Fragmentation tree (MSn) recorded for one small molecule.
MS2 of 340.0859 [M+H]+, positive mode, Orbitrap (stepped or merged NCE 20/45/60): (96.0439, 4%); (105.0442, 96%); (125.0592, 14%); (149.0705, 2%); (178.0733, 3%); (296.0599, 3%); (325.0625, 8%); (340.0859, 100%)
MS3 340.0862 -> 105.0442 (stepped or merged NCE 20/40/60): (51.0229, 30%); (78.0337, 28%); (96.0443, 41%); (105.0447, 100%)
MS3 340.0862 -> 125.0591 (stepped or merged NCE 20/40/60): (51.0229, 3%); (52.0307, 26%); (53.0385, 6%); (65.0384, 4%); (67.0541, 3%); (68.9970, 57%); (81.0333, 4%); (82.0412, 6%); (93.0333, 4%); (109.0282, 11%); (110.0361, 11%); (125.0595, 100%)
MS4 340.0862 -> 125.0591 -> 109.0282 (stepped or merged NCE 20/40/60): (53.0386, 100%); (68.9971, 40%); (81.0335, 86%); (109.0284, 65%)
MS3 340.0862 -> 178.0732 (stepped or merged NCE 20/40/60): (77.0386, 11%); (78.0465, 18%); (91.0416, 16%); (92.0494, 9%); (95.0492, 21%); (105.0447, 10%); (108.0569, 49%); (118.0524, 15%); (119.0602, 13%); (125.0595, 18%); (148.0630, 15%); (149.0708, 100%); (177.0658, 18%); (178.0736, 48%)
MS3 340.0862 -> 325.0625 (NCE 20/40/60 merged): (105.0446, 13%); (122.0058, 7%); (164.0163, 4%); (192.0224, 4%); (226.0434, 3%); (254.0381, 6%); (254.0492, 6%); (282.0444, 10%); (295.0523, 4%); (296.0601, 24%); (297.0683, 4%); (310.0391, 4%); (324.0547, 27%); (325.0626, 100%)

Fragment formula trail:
C16H14N5O2S+ -(C9H5N5S)-> C7H9O2+ -(CH4)-> C6H5O2+
C16H14N5O2S+ -(CH3)-> C15H11N5O2S+
1. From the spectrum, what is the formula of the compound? C16H13N5O2S
2. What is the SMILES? COc1cc(OC)cc(-c2nn3c(-c4ccccn4)nnc3s2)c1
